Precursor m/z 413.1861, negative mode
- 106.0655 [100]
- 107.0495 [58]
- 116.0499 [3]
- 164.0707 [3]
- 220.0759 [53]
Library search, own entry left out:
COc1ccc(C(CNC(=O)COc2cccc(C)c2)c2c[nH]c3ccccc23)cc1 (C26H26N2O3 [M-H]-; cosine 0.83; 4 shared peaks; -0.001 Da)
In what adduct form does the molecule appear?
[M-H]-
Composition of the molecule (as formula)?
C26H26N2O3
Formula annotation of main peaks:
220.0759 C15H10NO-; 107.0495 C7H7O-; 106.0655 C7H8N-
Any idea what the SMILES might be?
COc1ccc(C(CNC(=O)COc2ccccc2C)c2c[nH]c3ccccc23)cc1
Instrument:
Orbitrap ID-X
Energy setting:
60% (normalized)
